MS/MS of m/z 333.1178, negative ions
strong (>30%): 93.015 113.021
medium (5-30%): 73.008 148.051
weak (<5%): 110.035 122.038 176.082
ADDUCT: [M-H]-
FORMULA: C16H16F2N4O2
GROUPS: amide; benzene ring; piperidine; aryl fluoride
SMILES: O=C(NC1CCCN(c2ncc[nH]c2=O)C1)c1cccc(F)c1F
NAME: 2,3-difluoro-N-[1-(3-oxo-3,4-dihydropyrazin-2-yl)piperidin-3-yl]benzamide
INSTRUMENT: Bruker timsTOF Pro 2
COLLISION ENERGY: 60 eV
CCS: 174.9
